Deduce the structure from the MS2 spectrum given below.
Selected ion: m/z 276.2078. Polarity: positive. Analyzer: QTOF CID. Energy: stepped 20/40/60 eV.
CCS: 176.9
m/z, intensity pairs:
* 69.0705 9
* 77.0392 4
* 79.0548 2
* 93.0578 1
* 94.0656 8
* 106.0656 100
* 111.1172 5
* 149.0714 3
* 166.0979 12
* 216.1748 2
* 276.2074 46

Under [M+H]+, neutral M equals 276.2078 - 1.0073 = 275.2005 Da.
10 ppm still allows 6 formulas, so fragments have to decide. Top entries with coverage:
C13H26FN3O2 -1.4 ppm, 9%
C16H25N3O +2.8 ppm, 100%
C14H30NO2P -3.2 ppm, 13%
C9H22FN9 +8.4 ppm, 17%
m/z 216.1748 -> C15H22N+ (from C16H25N3O); no match within C9H22FN9.
Note: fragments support C16H25N3O best. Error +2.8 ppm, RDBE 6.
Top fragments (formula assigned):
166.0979 C8H12N3O+, loss of C8H14
111.1172 C8H15+, loss of C8H11N3O
106.0656 C7H8N+, loss of C9H18N2O
94.0656 C6H8N+, loss of C10H18N2O
69.0705 C5H9+, loss of C11H17N3O
Best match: CC1CCCCC1CNc1ccc(CNC(N)=O)cc1 [C16H25N3O]
